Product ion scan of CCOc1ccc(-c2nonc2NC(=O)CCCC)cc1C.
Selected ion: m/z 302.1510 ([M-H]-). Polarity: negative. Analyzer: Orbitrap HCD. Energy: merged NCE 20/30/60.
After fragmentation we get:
41.0140,3 41.9980,100 125.0713,21 141.0663,25 302.1510,40
